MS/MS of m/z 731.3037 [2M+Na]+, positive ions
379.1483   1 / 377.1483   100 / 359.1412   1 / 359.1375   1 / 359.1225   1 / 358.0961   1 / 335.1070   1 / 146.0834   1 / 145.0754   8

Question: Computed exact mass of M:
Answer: 354.1580
Question: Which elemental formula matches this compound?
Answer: C20H22N2O4
Question: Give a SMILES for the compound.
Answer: COc1cc(C(=O)OCc2cn3cc(C)ccc3n2)ccc1OC(C)C
Question: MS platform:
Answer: Bruker timsTOF Pro 2
Question: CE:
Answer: stepped 20/40/60 eV
Question: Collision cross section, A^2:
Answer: 274.4
